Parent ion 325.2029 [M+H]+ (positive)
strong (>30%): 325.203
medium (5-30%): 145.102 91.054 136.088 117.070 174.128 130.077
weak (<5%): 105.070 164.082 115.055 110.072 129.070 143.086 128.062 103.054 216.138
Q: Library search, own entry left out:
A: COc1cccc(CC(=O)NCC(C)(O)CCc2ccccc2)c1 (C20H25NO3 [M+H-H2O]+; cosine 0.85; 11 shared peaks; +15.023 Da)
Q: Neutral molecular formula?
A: C19H24N4O
Q: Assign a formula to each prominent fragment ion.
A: 145.102 C11H13+; 136.088 C7H10N3+; 91.054 C7H7+
Q: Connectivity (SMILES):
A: Cc1nnc2n1CC(C(=O)N1CC(C)CC1c1ccccc1)CC2
Q: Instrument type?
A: Bruker timsTOF Pro 2
Q: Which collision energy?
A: stepped 20/40/60 eV
Q: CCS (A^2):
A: 178.7
